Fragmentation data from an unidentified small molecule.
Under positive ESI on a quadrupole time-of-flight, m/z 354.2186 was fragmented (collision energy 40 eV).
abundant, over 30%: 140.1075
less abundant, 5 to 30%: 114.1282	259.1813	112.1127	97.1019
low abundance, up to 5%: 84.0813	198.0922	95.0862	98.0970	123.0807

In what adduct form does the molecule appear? [M+H]+. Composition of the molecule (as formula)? C21H27N3O2. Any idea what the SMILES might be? O=C(NCc1ccc(Cn2ccccc2=O)cc1)N1CCCCCCC1.
